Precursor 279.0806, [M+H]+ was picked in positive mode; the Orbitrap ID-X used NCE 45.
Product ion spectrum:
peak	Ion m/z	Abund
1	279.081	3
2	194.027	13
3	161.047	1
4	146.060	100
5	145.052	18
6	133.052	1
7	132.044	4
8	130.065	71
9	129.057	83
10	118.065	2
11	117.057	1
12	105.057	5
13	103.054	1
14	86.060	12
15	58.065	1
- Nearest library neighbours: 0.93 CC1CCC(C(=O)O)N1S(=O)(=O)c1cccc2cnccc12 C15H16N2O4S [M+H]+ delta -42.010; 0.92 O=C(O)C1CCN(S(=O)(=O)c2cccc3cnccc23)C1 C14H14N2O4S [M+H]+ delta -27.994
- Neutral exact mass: 278.0725
- What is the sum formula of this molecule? C13H14N2O3S
- Give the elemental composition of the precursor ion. C13H15N2O3S+
- Which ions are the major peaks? 194.027 C9H8NO2S+; 130.065 C9H8N+; 129.057 C9H7N+; 86.060 C4H8NO+
- Compound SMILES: c1(S(=O)(=O)N2CCOCC2)cccc2cnccc12
